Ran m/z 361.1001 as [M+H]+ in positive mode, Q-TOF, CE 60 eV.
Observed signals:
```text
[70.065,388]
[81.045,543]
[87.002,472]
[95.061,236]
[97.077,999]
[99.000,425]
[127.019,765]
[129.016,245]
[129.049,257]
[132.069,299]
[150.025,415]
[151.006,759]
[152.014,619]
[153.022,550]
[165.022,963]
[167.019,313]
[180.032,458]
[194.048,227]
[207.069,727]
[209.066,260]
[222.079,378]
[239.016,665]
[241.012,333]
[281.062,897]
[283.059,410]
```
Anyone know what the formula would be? C16H17ClN6S. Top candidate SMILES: Clc1cccc(-n2c(SCc3cn[nH]c3)nnc2N2CCCC2)c1.
